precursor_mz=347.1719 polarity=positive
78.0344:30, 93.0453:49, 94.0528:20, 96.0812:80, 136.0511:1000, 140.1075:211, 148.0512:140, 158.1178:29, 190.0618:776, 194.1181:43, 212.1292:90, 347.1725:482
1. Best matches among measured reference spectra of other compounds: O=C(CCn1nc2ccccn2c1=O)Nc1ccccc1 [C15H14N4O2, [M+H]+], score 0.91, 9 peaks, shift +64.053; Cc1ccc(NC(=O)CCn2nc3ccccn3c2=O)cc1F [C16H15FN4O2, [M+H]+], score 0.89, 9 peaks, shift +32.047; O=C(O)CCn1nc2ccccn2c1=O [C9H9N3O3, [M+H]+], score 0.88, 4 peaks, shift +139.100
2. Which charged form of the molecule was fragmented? [M+H]+
3. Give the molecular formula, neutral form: C17H22N4O4
4. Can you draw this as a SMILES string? O=C(O)CCC1CCCN(C(=O)CCn2nc3ccccn3c2=O)C1
5. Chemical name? 3-[1-(3-{3-oxo-2H,3H-[1,2,4]triazolo[4,3-a]pyridin-2-yl}propanoyl)piperidin-3-yl]propanoic acid
6. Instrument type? Bruker timsTOF Pro 2
7. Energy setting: stepped 20/40/60 eV
8. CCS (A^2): 179.3
